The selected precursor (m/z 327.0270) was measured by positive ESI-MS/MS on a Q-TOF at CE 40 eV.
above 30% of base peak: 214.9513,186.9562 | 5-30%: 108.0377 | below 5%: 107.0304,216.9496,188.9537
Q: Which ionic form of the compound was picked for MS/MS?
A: [M+H]+
Q: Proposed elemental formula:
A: C12H12BrFN4O
Q: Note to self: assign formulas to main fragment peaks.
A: 214.9513 C8H5BrFO+; 186.9562 C7H5BrF+; 108.0377 C7H5F+; 107.0304 C7H4F+
Q: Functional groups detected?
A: amide; benzene ring; aryl fluoride; aryl bromide
Q: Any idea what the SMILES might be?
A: Cc1c(Br)cc(F)cc1C(=O)NCc1cn(C)nn1
Q: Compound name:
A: 3-bromo-5-fluoro-2-methyl-N-[(1-methyl-1H-1,2,3-triazol-4-yl)methyl]benzamide
